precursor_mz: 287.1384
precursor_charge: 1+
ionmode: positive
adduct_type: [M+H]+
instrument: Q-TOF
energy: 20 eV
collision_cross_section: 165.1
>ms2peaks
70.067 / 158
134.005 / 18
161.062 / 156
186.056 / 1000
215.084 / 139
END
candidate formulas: C16H18N2O3 (-2.2 ppm), C11H18F4N2O2 (+2.4 ppm), C16H21ClF2 (+4.0 ppm), C9H18N8OS (-4.6 ppm), C8H19FN4O6 (+7.9 ppm); 27 CHNOPSFCl formulas within 10 ppm
formula: C16H18N2O3
fragments: 215.084 C12H11N2O2+; 186.056 C11H8NO2+; 70.067 C4H8N+
smiles: COCC1CCN1C(=O)c1cnc2cc(C)ccc2c1O
